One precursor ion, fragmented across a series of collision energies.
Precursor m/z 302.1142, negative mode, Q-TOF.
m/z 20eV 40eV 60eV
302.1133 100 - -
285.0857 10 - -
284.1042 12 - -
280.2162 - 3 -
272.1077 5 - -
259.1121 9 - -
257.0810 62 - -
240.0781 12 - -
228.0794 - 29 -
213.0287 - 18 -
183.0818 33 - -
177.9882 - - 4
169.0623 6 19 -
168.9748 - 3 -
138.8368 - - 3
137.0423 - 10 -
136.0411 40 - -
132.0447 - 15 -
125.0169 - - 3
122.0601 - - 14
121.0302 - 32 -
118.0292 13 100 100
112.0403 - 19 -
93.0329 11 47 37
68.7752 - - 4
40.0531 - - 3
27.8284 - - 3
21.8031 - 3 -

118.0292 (C7H4NO-) becomes the base peak at high energy, while 302.1133 (C15H16N3O4-) holds that role at low energy.
- Identify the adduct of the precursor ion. [M-H]-
- Which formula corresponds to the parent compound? C15H17N3O4
- Please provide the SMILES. CC1OCCN(C(=O)Cc2noc3ccccc23)C1C(N)=O
